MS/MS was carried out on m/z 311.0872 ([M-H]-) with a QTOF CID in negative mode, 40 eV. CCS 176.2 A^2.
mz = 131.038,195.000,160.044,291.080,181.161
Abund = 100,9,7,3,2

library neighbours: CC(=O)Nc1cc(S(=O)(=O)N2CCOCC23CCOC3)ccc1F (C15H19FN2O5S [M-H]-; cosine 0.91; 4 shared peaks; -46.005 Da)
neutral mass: 312.0944
formula: C14H17FN2O3S
fragments: 291.080 C14H15N2O3S-, 131.038 C8H5NO-
smiles: CC(=O)Nc1cc(S(=O)(=O)N2CCCC3CC32)ccc1F
